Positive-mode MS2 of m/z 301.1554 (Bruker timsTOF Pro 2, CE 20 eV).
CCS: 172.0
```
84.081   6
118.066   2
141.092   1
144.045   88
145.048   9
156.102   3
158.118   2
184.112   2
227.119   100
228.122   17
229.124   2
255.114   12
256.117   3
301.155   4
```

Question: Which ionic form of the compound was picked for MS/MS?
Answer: [M+H]+
Question: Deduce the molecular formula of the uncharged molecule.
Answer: C17H20N2O3
Question: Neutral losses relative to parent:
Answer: C2H6O (ethanol) to 255.114
Question: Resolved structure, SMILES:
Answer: CCOC(=O)C1(NC(=O)c2cc3ccccc3[nH]2)CCCC1
